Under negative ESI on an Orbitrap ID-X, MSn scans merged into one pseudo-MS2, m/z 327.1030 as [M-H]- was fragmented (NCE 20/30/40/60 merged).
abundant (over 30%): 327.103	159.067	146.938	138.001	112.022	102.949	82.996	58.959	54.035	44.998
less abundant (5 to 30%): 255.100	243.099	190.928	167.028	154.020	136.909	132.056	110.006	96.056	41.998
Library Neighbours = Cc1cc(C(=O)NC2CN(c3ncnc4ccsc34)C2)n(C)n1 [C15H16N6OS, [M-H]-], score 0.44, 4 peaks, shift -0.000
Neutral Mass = 328.1106
Candidate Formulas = C15H16N6OS (-1.1 ppm), C12H14F2N6O3 (+2.2 ppm), C12H22FO7P (+4.8 ppm), C17H16F4O2 (+5.0 ppm); 35 CHNOPSFCl formulas within 5 ppm
Formula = C15H16N6OS
Diagnostic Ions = 41.998 = cyanate
Groups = urea; thiophene; pyrazole
Smiles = Cn1nc(-c2cnccn2)cc1CNC(=O)NCc1cccs1
